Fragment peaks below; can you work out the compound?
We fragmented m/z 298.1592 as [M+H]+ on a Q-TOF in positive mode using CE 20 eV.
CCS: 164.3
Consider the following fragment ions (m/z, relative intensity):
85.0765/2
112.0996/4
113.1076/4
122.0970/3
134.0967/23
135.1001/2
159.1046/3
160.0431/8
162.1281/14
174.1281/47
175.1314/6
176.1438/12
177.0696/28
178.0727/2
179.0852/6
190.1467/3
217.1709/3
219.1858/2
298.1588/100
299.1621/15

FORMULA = C14H23N3O2S
SMILES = CCC1CN(C)c2ccccc2CN1CCS(N)(=O)=O
NAME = 2-(3-ethyl-1-methyl-2,3,4,5-tetrahydro-1H-1,4-benzodiazepin-4-yl)ethane-1-sulfonamide
